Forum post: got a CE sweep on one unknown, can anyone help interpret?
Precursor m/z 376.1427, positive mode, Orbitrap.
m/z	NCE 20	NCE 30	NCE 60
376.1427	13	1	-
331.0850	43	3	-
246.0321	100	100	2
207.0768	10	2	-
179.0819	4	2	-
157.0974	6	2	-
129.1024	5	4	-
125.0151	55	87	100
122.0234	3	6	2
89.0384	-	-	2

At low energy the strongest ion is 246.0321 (C13H9ClNO2+), but at high energy 125.0151 (C7H6Cl+) outgrows it.
{"adduct": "[M+H]+", "fragments": "331.0850 C17H16ClN2O3+, 246.0321 C13H9ClNO2+, 125.0151 C7H6Cl+", "formula": "C19H22ClN3O3", "smiles": "CCN(CC(=O)N(C)C)C(=O)c1ccc(=O)n(Cc2ccccc2Cl)c1"}
